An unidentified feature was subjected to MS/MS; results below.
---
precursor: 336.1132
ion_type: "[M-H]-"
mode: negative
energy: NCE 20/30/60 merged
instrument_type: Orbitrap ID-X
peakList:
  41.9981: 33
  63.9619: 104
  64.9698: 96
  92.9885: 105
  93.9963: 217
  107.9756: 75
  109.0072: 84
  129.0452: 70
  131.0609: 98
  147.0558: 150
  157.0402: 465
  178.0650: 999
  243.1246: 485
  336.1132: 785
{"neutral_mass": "337.1209", "fragments": "243.1246 C13H15N4O-, 178.0650 C5H12N3O2S-, 93.9963 CH4NO2S-", "formula": "C14H19N5O3S", "smiles": "CNS(=O)(=O)N1CCN(C(=O)Cc2c[nH]c3ncccc23)CC1"}
